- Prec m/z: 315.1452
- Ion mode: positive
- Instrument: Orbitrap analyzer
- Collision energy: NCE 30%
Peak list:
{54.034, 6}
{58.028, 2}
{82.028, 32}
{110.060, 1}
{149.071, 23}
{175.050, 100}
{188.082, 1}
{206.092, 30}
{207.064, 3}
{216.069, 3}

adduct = [M+H]+
candidate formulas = C16H18N4O3 (+0.1 ppm), C11H21F3N4OS (-2.8 ppm), C10H24Cl2N6O (-3.0 ppm), C11H27ClN4S2 (+4.3 ppm); 19 CHNOPSFCl formulas within 5 ppm
formula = C16H18N4O3
smiles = CCc1nocc1CN(C)C(=O)c1ccc2[nH]c(=O)n(C)c2c1
